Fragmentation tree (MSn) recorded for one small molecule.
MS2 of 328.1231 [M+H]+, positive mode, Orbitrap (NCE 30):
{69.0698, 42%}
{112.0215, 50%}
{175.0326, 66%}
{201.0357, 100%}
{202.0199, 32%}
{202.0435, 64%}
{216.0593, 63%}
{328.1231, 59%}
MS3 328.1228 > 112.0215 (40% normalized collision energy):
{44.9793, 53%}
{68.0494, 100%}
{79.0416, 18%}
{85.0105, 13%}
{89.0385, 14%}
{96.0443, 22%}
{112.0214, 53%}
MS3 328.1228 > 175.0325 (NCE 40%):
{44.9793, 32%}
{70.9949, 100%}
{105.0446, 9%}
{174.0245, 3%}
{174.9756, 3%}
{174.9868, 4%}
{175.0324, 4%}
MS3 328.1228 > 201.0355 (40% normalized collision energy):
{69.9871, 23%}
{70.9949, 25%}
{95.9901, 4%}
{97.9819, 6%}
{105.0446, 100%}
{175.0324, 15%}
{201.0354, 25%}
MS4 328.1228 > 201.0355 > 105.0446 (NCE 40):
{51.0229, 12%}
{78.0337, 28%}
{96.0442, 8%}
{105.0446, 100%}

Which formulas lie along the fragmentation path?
C16H18N5OS+ -(C6H11N2O)-> C10H7N3S+ -(C4H2NS)-> C6H5N2+
Question: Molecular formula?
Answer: C16H17N5OS
Question: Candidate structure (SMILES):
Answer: c1(-c2cn(CC3(CC)COC3)nn2)csc(-c2ccccn2)n1
